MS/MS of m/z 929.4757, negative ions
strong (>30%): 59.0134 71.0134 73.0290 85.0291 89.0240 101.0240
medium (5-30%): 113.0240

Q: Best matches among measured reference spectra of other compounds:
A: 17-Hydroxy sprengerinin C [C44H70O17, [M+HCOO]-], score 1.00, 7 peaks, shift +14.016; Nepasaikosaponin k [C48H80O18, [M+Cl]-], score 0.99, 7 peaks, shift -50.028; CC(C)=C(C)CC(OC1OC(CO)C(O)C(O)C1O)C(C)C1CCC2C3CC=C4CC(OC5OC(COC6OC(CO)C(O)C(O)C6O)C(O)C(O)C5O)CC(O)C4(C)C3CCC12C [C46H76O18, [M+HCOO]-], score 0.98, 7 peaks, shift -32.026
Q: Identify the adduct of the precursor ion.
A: [M+HCOO]-
Q: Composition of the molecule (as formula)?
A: C45H72O17
Q: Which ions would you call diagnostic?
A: 113.0240 = hexuronic-acid or hexose ring fragment, 59.0134 = acetate or sugar cross-ring ion
Q: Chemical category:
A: Steroidal glycosides
Q: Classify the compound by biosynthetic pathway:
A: Terpenoids > Steroids > Spirostane steroids
Q: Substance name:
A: Pennogenin 3-O-beta-chacotrioside
Q: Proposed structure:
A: CC1CCC2(OC1)OC1CC3C4CC=C5CC(OC6OC(CO)C(OC7OC(C)C(O)C(O)C7O)C(O)C6OC6OC(C)C(O)C(O)C6O)CCC5(C)C4CCC3(C)C1(O)C2C
Q: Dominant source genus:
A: Trillium
Q: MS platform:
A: Orbitrap ID-X
Q: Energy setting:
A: 60% (normalized)
